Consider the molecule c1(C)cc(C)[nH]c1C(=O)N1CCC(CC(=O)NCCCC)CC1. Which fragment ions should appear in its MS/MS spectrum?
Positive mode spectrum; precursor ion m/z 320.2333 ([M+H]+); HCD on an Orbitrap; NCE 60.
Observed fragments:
#                   m/z                 relative abundance
1                   126.0911            100
2                   82.0649             57
3                   122.0598            20
4                   182.1539            10
5                   83.0489             9
6                   57.0697             7
7                   74.0962             6
8                   199.1804            4
9                   94.0649             3
